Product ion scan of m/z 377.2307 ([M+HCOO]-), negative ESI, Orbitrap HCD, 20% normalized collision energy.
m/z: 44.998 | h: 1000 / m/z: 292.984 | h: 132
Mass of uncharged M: 332.2325. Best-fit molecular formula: C17H28N6O. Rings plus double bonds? 7. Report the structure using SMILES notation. C1CN(C)CCN1c1cc(CNC(=O)N2CCN(C)CC2)ccn1.
